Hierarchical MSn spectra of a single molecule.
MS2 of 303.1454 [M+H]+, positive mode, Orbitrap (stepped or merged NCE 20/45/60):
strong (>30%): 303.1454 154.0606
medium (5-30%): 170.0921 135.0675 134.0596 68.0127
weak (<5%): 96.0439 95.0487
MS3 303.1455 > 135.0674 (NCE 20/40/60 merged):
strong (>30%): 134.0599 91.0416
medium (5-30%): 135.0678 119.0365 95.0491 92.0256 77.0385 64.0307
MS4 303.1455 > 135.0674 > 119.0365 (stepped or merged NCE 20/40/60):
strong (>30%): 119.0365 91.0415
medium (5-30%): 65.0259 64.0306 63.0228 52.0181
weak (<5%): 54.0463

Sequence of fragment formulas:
C15H19N4O3+ -(C9H12O3)-> C6H7N4+
Formula	C15H18N4O3
Smiles	c1cc(OC)ccc1C=NN(CC)c1cc(=O)n(C)c(=O)[nH]1
